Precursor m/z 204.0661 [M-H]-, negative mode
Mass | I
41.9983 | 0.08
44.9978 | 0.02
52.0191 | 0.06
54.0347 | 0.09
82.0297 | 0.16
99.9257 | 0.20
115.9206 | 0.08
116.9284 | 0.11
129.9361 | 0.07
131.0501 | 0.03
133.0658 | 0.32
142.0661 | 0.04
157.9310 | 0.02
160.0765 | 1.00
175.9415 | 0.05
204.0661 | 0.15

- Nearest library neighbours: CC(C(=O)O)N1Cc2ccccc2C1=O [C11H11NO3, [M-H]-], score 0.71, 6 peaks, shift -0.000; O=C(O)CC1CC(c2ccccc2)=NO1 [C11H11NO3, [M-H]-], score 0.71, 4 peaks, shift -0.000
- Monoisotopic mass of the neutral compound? 205.0739
- Formulas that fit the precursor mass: C9H13F2NS (-1.5 ppm), C6H12ClN5O (+1.7 ppm), C11H11NO3 (-2.5 ppm), C6H11F4NO2 (+3.8 ppm); 5 CHNOPSFCl formulas within 5 ppm
- Anyone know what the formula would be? C11H11NO3
- Peaks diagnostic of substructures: 41.9983 = cyanate
- What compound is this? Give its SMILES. O=C(O)c1ccc(C(=O)NC2CC2)cc1
- Instrument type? Orbitrap ID-X, MSn scans merged into one pseudo-MS2
- Collision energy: merged NCE 20/30/40/60
